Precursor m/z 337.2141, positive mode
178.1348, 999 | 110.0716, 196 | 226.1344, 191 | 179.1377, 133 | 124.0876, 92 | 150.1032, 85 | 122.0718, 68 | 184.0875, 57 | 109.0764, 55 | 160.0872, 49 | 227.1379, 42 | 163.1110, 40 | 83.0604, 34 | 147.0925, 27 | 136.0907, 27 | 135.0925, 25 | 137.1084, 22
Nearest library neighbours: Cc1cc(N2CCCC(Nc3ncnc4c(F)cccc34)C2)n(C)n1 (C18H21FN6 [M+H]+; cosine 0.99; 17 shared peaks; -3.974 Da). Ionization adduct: [M+H]+. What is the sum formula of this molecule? C19H24N6. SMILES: Cc1cc(N2CCCC(Nc3ncnc4c(C)cccc34)C2)n(C)n1. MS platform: Bruker timsTOF Pro 2. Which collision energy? 40 eV. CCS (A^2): 182.3.
